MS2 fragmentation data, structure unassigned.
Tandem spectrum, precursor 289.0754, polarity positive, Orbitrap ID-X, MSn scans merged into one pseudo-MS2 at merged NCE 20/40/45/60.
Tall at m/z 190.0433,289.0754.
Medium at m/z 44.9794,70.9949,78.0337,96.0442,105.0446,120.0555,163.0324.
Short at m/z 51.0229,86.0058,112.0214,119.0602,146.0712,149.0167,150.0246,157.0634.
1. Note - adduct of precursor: [M+H]+
2. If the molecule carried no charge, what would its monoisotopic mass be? 288.0681
3. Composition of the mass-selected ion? C13H13N4O2S+
4. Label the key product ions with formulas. 190.0433 C9H8N3S+, 96.0442 C5H6NO+, 78.0337 C5H4N+
5. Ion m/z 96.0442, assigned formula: C5H6NO+
6. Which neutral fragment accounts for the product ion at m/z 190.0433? C4H5NO2
7. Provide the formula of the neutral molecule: C13H12N4O2S
8. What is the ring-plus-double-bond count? 10
9. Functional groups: imide, pyridine, thiazole
10. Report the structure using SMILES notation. O=C1CCC(=O)N1Cc1csc(Nc2ccccn2)n1
